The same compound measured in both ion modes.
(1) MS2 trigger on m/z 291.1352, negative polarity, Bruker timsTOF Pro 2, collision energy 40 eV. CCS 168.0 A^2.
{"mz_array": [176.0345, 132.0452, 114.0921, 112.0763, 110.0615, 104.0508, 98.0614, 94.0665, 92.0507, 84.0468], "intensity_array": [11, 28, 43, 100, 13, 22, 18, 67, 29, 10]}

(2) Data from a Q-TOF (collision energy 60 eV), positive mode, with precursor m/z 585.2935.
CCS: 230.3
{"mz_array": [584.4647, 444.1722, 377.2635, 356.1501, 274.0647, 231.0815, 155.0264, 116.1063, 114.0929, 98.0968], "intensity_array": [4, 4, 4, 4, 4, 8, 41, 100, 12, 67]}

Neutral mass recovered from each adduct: 292.1425 from 291.1352 as [M-H]-, 292.1431 from 585.2935 as [2M+H]+.
Q: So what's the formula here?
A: C15H20N2O4
Q: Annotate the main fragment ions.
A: from the [2M+H]+ precursor, 116.1063 C6H14NO+, 114.0929 C6H12NO+, 98.0968 C6H12N+
Q: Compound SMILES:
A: C(NC(=O)N1CCCC(O)C1C)c1cccc(C(=O)O)c1
